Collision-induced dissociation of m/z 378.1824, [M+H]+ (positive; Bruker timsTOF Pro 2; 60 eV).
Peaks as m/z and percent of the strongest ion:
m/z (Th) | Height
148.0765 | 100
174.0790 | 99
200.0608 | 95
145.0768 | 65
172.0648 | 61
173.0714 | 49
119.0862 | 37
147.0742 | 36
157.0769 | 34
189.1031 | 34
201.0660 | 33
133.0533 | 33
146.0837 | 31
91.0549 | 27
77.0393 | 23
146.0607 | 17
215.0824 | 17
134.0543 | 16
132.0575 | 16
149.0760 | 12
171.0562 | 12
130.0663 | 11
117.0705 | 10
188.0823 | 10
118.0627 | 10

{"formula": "C22H23N3O3", "smiles": "COc1ccccc1-n1ncc(C(=O)NC2CCOc3c(C)cccc32)c1C"}
